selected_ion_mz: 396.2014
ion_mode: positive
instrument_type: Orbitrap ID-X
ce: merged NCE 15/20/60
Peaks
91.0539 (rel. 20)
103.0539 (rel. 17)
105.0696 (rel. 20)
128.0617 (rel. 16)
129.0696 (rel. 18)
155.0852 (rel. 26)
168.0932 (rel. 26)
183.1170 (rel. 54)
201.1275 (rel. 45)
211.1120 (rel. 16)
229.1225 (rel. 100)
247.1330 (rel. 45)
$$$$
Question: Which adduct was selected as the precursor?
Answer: [M+NH4]+
Question: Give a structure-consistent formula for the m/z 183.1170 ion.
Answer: C14H15+
Question: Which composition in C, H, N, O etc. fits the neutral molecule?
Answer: C20H26O7
Question: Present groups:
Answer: ester, lactone, alcohol
Question: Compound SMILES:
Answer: C=C(C(=O)OC1CC(C)=CCCC(CO)=CC2OC(=O)C(=C)C21)C(O)CO
Question: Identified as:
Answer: cnicin
Question: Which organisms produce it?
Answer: Centaurea maculosa, Centaurea affinis, Rhaponticum australe and others
